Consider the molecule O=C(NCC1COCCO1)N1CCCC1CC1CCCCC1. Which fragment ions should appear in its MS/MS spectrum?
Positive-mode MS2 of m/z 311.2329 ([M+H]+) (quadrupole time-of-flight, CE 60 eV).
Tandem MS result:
>30%: 95.086 [C7H11+],98.061 [C5H8NO+],70.066 [C4H8N+],81.071 [C6H9+] | 5-30%: 79.055 [C6H7+],93.070 [C7H9+],109.102 [C8H13+],91.055 [C7H7+],112.076 [C6H10NO+],84.081 [C5H10N+],77.039 [C6H5+],67.055 [C5H7+],126.092 [C7H12NO+],100.076 [C5H10NO+],96.081 [C6H10N+],107.086 [C8H11+],105.070 [C8H9+],83.086 [C6H11+],110.098 [C7H12N+] | <5%: 98.097 [C6H12N+]
CCS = 179.5
